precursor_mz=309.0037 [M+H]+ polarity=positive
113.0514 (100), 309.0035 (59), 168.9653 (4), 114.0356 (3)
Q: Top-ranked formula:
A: C13H10BrFN2O
Q: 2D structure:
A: O=C(Cc1ccccc1Br)Nc1ccncc1F
Q: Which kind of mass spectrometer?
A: Bruker timsTOF Pro 2
Q: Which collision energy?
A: 20 eV
Q: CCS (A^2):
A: 158.8
